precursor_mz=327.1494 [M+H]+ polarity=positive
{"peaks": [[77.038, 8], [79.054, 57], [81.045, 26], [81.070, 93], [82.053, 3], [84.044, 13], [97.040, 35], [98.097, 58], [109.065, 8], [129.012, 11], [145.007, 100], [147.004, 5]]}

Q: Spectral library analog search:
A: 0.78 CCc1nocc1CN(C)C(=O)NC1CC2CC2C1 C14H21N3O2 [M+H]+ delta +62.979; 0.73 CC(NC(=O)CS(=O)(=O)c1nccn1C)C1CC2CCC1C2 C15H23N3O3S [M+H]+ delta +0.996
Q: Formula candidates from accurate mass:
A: C14H22N4O3S (+2.6 ppm), C15H15FN8 (+5.4 ppm), C17H24FO3P (-7.9 ppm), C14H25ClF2N2S (+8.0 ppm), C11H18N8O4 (-9.1 ppm); 43 CHNOPSFCl formulas within 10 ppm
Q: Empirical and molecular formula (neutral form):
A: C14H22N4O3S
Q: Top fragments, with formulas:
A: 145.007 C4H5N2O2S+, 129.012 C4H5N2OS+, 98.097 C6H12N+, 84.044 C4H6NO+, 81.070 C6H9+, 81.045 C4H5N2+, 79.054 C6H7+, 77.038 C6H5+
Q: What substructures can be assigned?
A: amide; sulfonamide; pyrazole
Q: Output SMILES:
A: C=CCNC(=O)C1(NS(=O)(=O)c2cnn(C)c2)CCCCC1
Q: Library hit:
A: 1-(1-methyl-1H-pyrazole-4-sulfonamido)-N-(prop-2-en-1-yl)cyclohexane-1-carboxamide
Q: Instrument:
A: Bruker timsTOF Pro 2
Q: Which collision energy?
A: 60 eV
Q: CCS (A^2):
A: 174.0
